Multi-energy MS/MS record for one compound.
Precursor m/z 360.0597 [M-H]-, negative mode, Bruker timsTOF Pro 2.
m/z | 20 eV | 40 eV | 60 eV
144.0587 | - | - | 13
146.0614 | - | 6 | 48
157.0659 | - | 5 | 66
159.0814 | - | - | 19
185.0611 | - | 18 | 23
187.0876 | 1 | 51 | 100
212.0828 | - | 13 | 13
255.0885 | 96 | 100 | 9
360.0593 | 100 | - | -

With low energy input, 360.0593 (C15H14N5O2S2-) is the prominent product ion; with high energy input, 187.0876 (C11H11N2O-) is.
{"fragments": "212.0828 C12H10N3O-, 187.0876 C11H11N2O-", "formula": "C15H15N5O2S2", "smiles": "c1(C)cc(C)cc(-c2cc(C(=O)Nc3nnc(SC)s3)[nH]n2)c1O"}
